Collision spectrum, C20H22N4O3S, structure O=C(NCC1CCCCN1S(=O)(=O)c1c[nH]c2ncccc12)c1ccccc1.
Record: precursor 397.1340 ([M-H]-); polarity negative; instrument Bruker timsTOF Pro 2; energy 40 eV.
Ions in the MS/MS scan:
180.0005 [100.0%][C7H4N2O2S-] 116.0383 [62.3%][C7H4N2-] 132.0329 [53.9%] 397.1347 [45.6%][C20H21N4O3S-] 115.0299 [3.5%][C7H3N2-]
